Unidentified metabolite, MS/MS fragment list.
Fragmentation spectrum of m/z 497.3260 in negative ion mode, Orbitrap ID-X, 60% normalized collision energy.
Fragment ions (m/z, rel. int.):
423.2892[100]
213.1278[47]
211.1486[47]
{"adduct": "[M-H]-", "formula": "C31H46O5", "class": "Prenol lipids / Triterpenoids", "smiles": "C=C(CCC(C(=O)O)C1C(O)CC2(C)C3=CCC(C(=C)C)C(C)(CCC(=O)O)C3=CCC12C)C(C)C", "name": "Poricoic acid A", "main_genus": "Wolfiporia"}
